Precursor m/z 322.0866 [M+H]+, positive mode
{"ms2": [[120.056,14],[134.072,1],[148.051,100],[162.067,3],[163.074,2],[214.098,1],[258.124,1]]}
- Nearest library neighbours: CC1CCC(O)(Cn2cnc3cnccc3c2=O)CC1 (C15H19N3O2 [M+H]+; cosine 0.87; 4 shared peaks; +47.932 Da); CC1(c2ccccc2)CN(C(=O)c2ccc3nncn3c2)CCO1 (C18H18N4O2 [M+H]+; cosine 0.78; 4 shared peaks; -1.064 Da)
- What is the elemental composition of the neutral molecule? C14H15N3O4S
- Product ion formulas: 162.067 C8H8N3O+; 148.051 C7H6N3O+; 120.056 C6H6N3+
- Identify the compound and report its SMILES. Cc1cc(S(=O)(=O)N2c3ncccc3NC(=O)C2C)c(C)o1
- Which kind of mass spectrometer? Bruker timsTOF Pro 2
- Collision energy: 40 eV
- CCS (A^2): 167.7
